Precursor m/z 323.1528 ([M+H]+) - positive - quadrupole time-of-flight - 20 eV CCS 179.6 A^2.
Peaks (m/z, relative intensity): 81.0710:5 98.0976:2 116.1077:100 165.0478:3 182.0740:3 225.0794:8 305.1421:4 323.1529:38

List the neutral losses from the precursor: H2O (water) to 305.1421. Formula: C17H23ClN2O2. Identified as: 3-[3-(3-chlorophenyl)cyclobutyl]-1-[(1S,3R)-3-(hydroxymethyl)cyclopentyl]urea. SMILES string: O=C(NC1CCC(CO)C1)NC1CC(c2cccc(Cl)c2)C1.
